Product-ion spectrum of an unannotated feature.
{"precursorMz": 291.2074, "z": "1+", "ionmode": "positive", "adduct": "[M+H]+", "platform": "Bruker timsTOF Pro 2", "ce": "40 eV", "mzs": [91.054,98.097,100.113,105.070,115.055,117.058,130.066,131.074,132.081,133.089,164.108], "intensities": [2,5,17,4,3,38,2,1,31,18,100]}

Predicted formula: C17H26N2O2
Inferred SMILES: COCc1cccc(NC(C)C(=O)N2CCC(C)CC2)c1
